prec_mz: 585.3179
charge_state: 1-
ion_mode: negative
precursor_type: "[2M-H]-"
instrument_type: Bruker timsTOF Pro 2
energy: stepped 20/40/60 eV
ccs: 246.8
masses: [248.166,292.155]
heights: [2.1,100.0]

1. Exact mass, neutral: 293.1627
2. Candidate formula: C16H23NO4
3. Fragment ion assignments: 292.155 C16H22NO4-
4. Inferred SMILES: CC(C)c1occc1C(=O)N1CCC(CCC(=O)O)CC1
5. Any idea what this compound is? 3-{1-[2-(propan-2-yl)furan-3-carbonyl]piperidin-4-yl}propanoic acid
